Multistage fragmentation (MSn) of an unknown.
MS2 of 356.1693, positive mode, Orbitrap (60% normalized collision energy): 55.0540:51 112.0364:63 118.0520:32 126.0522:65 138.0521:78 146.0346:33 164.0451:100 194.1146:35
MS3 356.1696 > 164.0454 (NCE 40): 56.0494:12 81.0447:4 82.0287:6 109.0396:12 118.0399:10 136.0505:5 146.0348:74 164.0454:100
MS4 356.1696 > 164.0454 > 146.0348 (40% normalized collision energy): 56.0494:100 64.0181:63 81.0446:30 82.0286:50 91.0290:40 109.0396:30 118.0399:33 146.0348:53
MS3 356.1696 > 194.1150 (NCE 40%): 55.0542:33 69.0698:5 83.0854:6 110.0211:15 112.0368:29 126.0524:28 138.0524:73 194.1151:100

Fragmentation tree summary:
C16H21F3N5O+ -(C7H6N4O)-> C9H15F3N+
adduct: [M+H]+
formula: C16H20F3N5O
smiles: CC(NC(=O)c1cc2ncccn2n1)C1CCN(CC(F)(F)F)CC1
